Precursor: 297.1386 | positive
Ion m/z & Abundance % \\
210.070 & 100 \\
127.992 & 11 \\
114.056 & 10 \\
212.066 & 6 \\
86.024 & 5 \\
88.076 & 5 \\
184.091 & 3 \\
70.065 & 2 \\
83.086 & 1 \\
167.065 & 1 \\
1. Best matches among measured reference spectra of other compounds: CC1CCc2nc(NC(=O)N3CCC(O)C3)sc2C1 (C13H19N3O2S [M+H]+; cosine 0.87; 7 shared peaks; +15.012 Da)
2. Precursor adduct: [M+H]+
3. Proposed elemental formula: C13H20N4O2S
4. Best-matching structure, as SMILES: O=C(Nc1nnc(C2CCCCC2)s1)N1CCC(O)C1
5. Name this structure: (3S)-N-(5-cyclohexyl-1,3,4-thiadiazol-2-yl)-3-hydroxypyrrolidine-1-carboxamide
6. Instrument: Bruker timsTOF Pro 2
7. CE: 40 eV
8. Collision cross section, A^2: 173.5
